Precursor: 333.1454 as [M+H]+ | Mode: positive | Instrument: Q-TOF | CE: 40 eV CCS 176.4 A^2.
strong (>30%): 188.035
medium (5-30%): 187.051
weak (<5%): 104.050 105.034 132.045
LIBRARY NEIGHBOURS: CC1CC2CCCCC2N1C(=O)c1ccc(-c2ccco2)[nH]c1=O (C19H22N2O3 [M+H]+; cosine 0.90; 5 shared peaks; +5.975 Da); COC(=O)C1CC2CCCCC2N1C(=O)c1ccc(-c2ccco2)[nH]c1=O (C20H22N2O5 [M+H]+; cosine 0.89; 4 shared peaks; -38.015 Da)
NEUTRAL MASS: 332.1372
FORMULA: C17H20N2O5
SMILES: c1cc(C(=O)NCC2(CCO)CCOC2)c(=O)[nH]c1-c1ccco1
